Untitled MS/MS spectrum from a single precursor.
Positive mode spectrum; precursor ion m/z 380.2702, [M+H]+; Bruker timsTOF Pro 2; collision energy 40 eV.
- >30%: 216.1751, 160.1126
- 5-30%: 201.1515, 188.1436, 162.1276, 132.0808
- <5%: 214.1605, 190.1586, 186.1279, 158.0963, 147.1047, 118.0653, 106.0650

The [M+H]+ assignment implies a neutral mass of 380.2702 - 1.0073 = 379.2629 Da.
18 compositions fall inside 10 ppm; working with C24H33N3O (+1.5 ppm; RDBE 10).
Annotated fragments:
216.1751 C15H22N+, loss of C9H12N2O
201.1515 C14H19N+, loss of C10H15N2O
188.1436 C13H18N+, loss of C11H16N2O
162.1276 C11H16N+, loss of C13H18N2O
160.1126 C11H14N+, loss of C13H20N2O
132.0808 C9H10N+, loss of C15H24N2O
106.0650 C7H8N+, loss of C17H26N2O
Q: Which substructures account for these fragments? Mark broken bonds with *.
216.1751 *C1CCN(c2ccc(C(C)(C)C)cc2)CC1
Structure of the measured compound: 1-(4-tert-butylphenyl)-N-[(2R,3S)-2-(pyridin-3-yl)oxolan-3-yl]piperidin-4-amine, C24H33N3O, CC(C)(C)c1ccc(N2CCC(NC3CCOC3c3cccnc3)CC2)cc1.
